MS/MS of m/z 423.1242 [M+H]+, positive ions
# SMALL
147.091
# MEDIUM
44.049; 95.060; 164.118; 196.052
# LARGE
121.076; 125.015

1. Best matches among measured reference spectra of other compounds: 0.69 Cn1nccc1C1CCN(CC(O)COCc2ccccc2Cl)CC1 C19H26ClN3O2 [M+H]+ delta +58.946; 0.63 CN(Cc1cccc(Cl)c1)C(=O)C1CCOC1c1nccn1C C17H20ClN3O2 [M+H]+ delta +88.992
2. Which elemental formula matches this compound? C19H23ClN4O3S
3. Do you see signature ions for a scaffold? 125.015 = chlorobenzyl
4. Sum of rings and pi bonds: 10
5. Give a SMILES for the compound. O=C(Cc1ccccc1Cl)NCCS(=O)(=O)N1CCN(c2ccccn2)CC1
6. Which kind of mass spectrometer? Orbitrap ID-X
7. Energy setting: NCE 60
